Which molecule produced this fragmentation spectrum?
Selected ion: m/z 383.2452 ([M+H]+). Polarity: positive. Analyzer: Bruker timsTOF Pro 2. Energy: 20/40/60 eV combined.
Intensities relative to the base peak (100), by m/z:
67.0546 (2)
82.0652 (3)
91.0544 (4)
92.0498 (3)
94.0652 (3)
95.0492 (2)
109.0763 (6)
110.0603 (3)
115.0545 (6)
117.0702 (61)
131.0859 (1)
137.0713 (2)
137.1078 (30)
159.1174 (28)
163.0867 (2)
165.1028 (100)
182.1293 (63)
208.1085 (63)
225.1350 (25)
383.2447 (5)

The [M+H]+ assignment implies a neutral mass of 383.2452 - 1.0073 = 382.2379 Da.
Mass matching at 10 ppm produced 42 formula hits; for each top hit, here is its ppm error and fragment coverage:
C19H31FN4O3 -0.2 ppm, 100%
C22H30N4O2 +2.7 ppm, 100%
C19H34N4O2S -6.1 ppm, 100%
Parsimony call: C22H30N4O2 (+2.7 ppm, RDBE 10) beats C19H31FN4O3, which covers the fragments equally but needs more heteroatom kinds.
Subformula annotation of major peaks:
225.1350 C10H17N4O2+, loss of C12H14
208.1085 C10H14N3O2+, loss of C12H17N
182.1293 C9H16N3O+, loss of C13H15NO
165.1028 C9H13N2O+, loss of C13H18N2O
159.1174 C12H15+, loss of C10H16N4O2
137.1078 C8H13N2+, loss of C14H18N2O2
117.0702 C9H9+, loss of C13H22N4O2
115.0545 C9H7+, loss of C13H24N4O2
109.0763 C6H9N2+, loss of C16H22N2O2
Hence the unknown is C1CCC(C)C(NC(=O)NCc2c(CC)c(CC)n[nH]c2=O)c2ccccc21, corresponding to C22H30N4O2.
